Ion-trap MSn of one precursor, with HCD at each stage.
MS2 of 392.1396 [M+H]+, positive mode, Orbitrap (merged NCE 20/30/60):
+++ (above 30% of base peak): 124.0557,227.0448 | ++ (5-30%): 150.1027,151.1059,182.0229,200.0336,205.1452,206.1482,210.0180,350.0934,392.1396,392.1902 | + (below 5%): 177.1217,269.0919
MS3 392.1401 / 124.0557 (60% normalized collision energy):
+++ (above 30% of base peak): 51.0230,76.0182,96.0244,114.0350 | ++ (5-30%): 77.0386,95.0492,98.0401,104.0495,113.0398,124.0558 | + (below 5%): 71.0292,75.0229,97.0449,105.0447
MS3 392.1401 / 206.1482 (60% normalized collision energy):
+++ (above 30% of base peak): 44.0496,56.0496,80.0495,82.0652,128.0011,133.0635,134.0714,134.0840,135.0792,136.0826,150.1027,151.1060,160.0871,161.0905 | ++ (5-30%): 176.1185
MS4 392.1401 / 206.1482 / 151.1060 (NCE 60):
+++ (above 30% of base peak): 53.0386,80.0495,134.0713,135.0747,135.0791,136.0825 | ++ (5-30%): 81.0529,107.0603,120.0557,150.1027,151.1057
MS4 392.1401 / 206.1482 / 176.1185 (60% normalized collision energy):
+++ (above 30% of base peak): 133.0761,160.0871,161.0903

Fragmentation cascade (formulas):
C17H20ClFN7O+, minus C10H13ClN6O gives C7H7FN+
formula	C17H19ClFN7O
class	Diazines / Pyrimidines and pyrimidine derivatives
smiles	Fc1ccc(C(C)Nc2ncc(Cl)c(Nc3cc(OC(C)C)n[nH]3)n2)nc1
name	AZ-23
